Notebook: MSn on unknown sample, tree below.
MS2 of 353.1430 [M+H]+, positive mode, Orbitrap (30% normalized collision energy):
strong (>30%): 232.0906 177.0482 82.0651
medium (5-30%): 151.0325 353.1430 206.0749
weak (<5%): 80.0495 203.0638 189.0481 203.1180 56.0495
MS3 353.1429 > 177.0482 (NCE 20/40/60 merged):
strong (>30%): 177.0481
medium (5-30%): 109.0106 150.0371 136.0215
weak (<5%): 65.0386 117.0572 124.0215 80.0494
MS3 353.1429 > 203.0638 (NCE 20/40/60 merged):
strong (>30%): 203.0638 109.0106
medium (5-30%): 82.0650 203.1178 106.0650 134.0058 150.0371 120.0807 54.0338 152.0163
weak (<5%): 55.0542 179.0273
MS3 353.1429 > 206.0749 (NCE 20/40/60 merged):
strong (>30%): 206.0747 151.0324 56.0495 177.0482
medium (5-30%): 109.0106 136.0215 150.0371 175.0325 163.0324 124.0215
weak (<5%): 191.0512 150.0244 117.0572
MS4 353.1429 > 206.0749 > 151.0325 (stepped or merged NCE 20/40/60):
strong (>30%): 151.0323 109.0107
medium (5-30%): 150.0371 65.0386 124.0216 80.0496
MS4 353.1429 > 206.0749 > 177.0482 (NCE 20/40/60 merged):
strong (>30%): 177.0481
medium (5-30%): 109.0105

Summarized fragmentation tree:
C19H21N4OS+ -(C10H12N2O)-> C9H9N2S+
C19H21N4OS+ -(C8H10N2O)-> C11H11N2S+
C19H21N4OS+ -(C9H9NO)-> C10H12N3S+ -(C3H5N)-> C7H7N2S+
C19H21N4OS+ -(C9H9NO)-> C10H12N3S+ -(CH3N)-> C9H9N2S+
1. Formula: C19H20N4OS
2. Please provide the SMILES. O=C(CN1CCN(c2nc3ccccc3s2)CC1)Nc1ccccc1
